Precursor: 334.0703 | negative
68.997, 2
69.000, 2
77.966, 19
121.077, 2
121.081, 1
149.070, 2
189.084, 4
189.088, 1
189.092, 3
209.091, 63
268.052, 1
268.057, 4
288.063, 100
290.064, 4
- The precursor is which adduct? [M+HCOO]-
- Mass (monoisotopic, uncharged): 289.0708
- Formulas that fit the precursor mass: C16H10F3NO (+2.2 ppm), C12H12N5O2P (-2.6 ppm), C8H14F3N3O3S (+4.5 ppm), C13H17ClFNOS (+6.1 ppm), C11H13F2N3O2S (+8.5 ppm); 44 CHNOPSFCl formulas within 10 ppm
- Best-fit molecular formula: C8H14F3N3O3S
- Product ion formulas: 288.063 C8H13F3N3O3S-; 268.057 C8H12F2N3O3S-; 209.091 C8H12F3N2O-; 189.084 C8H11F2N2O-; 77.966 NO2S-
- Enter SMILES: NS(=O)(=O)N1CCC(C(=O)NCC(F)(F)F)CC1
- Which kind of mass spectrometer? Bruker timsTOF Pro 2
- CE: 20/40/60 eV combined
- CCS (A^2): 162.4
